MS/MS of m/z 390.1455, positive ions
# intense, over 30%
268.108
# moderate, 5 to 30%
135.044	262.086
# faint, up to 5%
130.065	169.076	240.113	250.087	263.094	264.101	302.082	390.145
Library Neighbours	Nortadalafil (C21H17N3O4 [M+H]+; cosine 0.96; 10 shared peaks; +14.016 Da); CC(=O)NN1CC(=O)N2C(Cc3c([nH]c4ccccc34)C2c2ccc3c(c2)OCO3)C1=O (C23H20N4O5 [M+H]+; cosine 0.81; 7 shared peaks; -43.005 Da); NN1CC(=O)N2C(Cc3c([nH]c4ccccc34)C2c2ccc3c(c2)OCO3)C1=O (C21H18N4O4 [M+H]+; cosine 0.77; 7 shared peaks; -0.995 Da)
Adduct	[M+H]+
Formula	C22H19N3O4
Precursor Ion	C22H20N3O4+
Fragments	268.108 C15H14N3O2+, 263.094 C17H13NO2+, 262.086 C17H12NO2+, 250.087 C16H12NO2+, 135.044 C8H7O2+
Class	Pyridoindoles
Smiles	c1cc(C2c3[nH]c4ccccc4c3CC3C(=O)N(C)CC(=O)N32)cc2c1OCO2
Name	Tadalafil
Instrument	Orbitrap ID-X
Collision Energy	NCE 20
